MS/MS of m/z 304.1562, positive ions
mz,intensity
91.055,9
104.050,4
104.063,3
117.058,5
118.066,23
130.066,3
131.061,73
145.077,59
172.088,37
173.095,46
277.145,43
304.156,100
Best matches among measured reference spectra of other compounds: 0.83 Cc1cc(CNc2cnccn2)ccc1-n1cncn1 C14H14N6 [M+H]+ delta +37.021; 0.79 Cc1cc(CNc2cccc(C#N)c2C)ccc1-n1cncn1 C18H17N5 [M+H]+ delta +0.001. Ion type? [M+H]+. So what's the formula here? C18H17N5. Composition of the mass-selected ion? C18H18N5+. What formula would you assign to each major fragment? 173.095 C10H11N3+, 145.077 C9H9N2+, 131.061 C8H7N2+. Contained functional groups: aniline nitrogen; nitrile; benzene ring. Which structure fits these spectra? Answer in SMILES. Cc1cc(CNc2ccc(CC#N)cc2)ccc1-n1cncn1. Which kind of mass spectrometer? Bruker timsTOF Pro 2. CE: 20/40/60 eV combined. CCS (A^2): 167.6.
